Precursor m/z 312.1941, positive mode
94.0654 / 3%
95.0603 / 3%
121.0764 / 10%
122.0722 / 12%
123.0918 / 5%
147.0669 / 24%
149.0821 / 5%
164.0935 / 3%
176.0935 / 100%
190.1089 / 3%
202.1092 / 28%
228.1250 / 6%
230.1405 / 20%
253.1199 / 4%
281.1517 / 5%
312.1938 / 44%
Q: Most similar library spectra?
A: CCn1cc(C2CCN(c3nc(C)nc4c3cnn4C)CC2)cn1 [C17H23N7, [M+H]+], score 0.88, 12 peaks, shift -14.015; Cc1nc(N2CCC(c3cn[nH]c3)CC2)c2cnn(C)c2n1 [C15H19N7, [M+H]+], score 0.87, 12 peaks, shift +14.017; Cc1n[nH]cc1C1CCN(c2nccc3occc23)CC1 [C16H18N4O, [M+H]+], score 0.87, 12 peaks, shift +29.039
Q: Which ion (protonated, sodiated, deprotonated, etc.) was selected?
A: [M+H]+
Q: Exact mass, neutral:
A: 311.1858
Q: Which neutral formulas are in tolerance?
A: C18H24F3N (+2.4 ppm), C15H26ClN5 (-2.7 ppm), C16H21N7 (+3.1 ppm), C20H25NO2 (-5.5 ppm), C11H27FN5O2P (-5.8 ppm); 21 CHNOPSFCl formulas within 10 ppm
Q: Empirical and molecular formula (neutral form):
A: C16H21N7
Q: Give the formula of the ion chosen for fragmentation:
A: C16H22N7+
Q: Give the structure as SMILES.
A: Cc1nc(N2CCC(c3cnn(C)c3)CC2)c2cnn(C)c2n1
Q: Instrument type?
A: Bruker timsTOF Pro 2
Q: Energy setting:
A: 40 eV
Q: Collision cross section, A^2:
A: 180.1
